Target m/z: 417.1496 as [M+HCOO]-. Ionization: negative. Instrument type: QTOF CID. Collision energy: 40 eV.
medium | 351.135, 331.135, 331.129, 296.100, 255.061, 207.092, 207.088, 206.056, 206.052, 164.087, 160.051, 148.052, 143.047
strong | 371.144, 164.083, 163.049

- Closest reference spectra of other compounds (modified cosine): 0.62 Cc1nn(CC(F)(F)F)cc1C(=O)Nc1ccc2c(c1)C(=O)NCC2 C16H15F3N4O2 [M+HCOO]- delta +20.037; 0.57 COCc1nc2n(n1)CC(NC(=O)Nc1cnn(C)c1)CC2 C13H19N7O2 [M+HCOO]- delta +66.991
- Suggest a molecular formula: C15H19F3N6O2
- Annotated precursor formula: C16H20F3N6O4-
- Can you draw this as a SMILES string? COCc1nc2n(n1)CC(NC(=O)c1cn(CC(F)(F)F)nc1C)CC2
